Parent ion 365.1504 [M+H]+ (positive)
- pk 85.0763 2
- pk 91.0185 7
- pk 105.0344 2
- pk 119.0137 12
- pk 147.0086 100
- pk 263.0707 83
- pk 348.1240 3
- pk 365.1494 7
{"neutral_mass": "364.1423", "formula": "C21H20N2O4", "fragments": "263.0707 C17H11O3+", "diagnostic_ions": "105.0344 = benzoyl", "name": "4-[(3-methyl-4-oxo-2-phenyl-4H-chromen-8-yl)formamido]butanamide", "smiles": "Cc1c(-c2ccccc2)oc2c(C(=O)NCCCC(N)=O)cccc2c1=O", "instrument": "Bruker timsTOF Pro 2", "collision_energy": "20/40/60 eV combined", "ccs": "187.8"}
